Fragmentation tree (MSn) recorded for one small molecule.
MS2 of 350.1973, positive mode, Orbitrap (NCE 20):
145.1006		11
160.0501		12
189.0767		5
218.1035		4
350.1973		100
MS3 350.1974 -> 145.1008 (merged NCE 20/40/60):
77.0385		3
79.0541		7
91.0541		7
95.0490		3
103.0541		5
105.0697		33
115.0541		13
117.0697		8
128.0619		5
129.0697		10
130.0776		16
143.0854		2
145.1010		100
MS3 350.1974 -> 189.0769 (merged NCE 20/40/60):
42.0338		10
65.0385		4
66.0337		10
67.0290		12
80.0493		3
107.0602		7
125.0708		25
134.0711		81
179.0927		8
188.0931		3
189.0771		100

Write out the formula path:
C20H24N5O+ -(C9H11N5O)-> C11H13+
C20H24N5O+ -(C11H15N)-> C9H9N4O+
Ion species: [M+H]+. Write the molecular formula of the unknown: C20H23N5O. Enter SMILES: Cc1cc(C)n2nc(CC(=O)N3CCCC3c3ccccc3C)nc2n1.
